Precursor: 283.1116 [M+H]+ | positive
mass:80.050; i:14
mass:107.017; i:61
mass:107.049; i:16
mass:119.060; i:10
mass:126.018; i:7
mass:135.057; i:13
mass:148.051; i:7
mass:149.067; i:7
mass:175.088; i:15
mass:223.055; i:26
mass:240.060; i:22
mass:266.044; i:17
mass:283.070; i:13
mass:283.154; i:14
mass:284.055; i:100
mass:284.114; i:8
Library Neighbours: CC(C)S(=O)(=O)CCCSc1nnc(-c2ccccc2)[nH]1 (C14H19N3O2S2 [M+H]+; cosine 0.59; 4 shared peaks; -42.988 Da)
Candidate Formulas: C11H12F2N6O (+0.9 ppm), C13H18N2O3S (+1.8 ppm), C9H17F2N4O2P (-4.9 ppm), C12H21Cl2FN2 (-8.0 ppm); 30 CHNOPSFCl formulas within 10 ppm
Formula: C13H18N2O3S
Smiles: Cc1ccn(CCCS(=O)(=O)C(C)C)c(=O)c1C#N
Instrument: Bruker timsTOF Pro 2
Collision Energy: stepped 20/40/60 eV
Ccs: 160.5
